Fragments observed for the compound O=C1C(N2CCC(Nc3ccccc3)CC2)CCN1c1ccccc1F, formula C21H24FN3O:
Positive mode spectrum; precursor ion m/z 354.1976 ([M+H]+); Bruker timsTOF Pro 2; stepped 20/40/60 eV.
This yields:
strong (>30%): 124.056 [C7H7FN+] 207.093 [C11H12FN2O+] 261.140 [C15H18FN2O+]
medium (5-30%): 110.096 [C7H12N+] 122.040 [C7H5FN+] 138.072 [C8H9FN+] 150.071 [C9H9FN+] 179.098 [C10H12FN2+] 354.198 [C21H25FN3O+]
weak (<5%): 82.064 [C5H8N+] 83.072 [C5H9N+] 112.112 [C7H14N+] 178.066 [C10H9FNO+] 233.145 [C14H18FN2+]
